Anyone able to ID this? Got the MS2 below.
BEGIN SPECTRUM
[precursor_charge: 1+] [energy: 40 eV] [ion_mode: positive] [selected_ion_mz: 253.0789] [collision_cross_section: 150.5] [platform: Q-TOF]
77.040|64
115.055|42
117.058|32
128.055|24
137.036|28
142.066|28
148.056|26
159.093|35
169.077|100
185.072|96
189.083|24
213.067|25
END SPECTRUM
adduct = [M+H]+
formula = C12H10F2N2O2
smiles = Cc1nn(-c2ccccc2)c(C(F)F)c1C(=O)O
